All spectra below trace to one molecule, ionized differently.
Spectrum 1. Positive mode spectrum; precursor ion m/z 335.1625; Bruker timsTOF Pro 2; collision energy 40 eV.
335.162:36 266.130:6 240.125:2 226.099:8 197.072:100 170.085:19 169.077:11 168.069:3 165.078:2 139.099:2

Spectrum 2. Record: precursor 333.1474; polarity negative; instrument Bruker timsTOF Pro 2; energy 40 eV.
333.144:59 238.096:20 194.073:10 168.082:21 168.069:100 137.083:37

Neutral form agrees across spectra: 334.1552 from 335.1625 as [M+H]+; 334.1547 from 333.1474 as [M-H]-.
{"formula": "C18H18N6O", "fragments": "from the [M-H]- precursor, 194.073 C12H8N3-; 168.069 C11H8N2-; 137.083 C6H9N4-", "smiles": "Cc1nc2n(n1)CCN(C(=O)c1ccc(Nc3ccncc3)cc1)C2"}
